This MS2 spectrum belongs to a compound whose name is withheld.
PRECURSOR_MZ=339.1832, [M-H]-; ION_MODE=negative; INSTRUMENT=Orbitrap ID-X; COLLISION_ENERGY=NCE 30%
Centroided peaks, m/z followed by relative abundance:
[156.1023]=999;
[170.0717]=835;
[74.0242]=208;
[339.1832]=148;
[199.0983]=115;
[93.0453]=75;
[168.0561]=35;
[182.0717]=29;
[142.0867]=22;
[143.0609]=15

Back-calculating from [M-H]-, 339.1832 + 1.0073 yields a neutral mass of 340.1905 Da.
Q: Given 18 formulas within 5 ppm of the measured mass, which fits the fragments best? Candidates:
C10H26FN8O2P +1.3 ppm, 62%
C19H24N4O2 +1.6 ppm, 100%
C16H25FN4O3 -1.7 ppm, 57%
C9H22F2N10O2 +2.8 ppm, 99%
Chosen: C19H24N4O2. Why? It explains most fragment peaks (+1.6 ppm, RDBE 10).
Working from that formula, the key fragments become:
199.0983 C11H11N4-, loss of C8H12O2
170.0717 C10H8N3-, loss of C9H15NO2
168.0561 C10H6N3-, loss of C9H17NO2
156.1023 C8H14NO2-, loss of C11H9N3
93.0453 C5H5N2-, loss of C14H18N2O2
74.0242 C2H4NO2-, loss of C17H19N3
Substructure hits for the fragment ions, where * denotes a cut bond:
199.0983 *N1CCc2[nH]cnc2C1c1cccnc1
170.0717 *Cc1[nH]cnc1C(*)c1cccnc1
168.0561 *Cc1[nH]cnc1C(*)c1cccnc1
156.1023 *N(*)C(=O)COC1CCCCC1
Taken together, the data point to O=C(COC1CCCCC1)N1CCc2[nH]cnc2C1c1cccnc1 (C19H24N4O2).
Similar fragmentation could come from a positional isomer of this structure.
